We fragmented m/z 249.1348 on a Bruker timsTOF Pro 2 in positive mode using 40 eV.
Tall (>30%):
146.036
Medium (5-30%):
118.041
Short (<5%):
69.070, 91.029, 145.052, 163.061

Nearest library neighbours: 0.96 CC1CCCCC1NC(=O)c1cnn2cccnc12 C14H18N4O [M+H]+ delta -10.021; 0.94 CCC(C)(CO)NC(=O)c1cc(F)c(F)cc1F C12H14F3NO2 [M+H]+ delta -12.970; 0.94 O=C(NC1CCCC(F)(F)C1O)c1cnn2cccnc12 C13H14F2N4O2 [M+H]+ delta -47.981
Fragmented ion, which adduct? [M+H]+
Candidate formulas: C12H16N4O2 (+0.8 ppm), C7H17ClN8 (+4.2 ppm), C10H21N2O3P (-5.9 ppm), C7H16F4N4O (+6.0 ppm); 8 CHNOPSFCl formulas within 10 ppm
Empirical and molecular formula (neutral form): C12H16N4O2
Exercise: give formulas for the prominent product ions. 163.061 C7H7N4O+; 146.036 C7H4N3O+; 118.041 C6H4N3+
Groups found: amide, alcohol, imidazole, pyrimidine
Molecular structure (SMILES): CC(O)C(C)(C)NC(=O)c1cn2cccnc2n1
